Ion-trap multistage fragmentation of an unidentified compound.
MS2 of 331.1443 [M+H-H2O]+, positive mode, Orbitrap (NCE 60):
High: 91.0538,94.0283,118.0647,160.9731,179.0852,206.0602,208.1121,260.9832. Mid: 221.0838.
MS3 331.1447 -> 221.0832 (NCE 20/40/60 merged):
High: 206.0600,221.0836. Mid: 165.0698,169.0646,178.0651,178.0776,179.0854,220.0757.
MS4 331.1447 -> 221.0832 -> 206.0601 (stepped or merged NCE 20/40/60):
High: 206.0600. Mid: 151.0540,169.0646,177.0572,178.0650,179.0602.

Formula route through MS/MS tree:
C21H19N2O2+ -(C6H8NO)-> C15H11NO+ -(CH3)-> C14H8NO+
What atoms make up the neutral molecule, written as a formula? C21H20N2O3. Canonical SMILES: c1cc(C(O)(C(=O)NN=Cc2ccco2)c2ccc(C)cc2)ccc1C. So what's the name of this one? N'-(2-furylmethylene)-2-hydroxy-2,2-bis(4-methylphenyl)acetohydrazide.
